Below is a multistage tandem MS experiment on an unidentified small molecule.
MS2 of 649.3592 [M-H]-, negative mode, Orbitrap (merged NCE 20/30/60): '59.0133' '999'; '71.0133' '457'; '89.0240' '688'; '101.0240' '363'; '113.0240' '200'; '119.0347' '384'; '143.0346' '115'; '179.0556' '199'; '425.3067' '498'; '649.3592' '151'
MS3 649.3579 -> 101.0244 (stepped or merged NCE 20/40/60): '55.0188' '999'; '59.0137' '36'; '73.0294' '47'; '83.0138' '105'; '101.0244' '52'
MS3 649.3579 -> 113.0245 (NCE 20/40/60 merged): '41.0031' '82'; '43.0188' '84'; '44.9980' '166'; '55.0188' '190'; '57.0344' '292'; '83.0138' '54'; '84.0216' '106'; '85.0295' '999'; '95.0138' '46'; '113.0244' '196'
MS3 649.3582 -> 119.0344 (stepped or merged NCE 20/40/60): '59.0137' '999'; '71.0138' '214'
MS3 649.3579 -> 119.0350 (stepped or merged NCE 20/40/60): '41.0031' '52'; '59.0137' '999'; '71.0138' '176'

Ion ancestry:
C35H53O11- -(C31H48O8)-> C4H5O3-
C35H53O11- -(C30H48O8)-> C5H5O3-
C35H53O11- -(C31H46O7)-> C4H7O4-
C35H53O11- -(C31H46O7)-> C4H7O4-
{"formula": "C35H54O11", "name": "Fallaxsaponin A", "smiles": "CC1(C)CCC2(C(=O)O)CCC3=C(CCC4C3(C)CCC3C4(C)CC(O)C(OC4OC(CO)C(O)C(O)C4O)C3(C)C(=O)O)C2C1"}
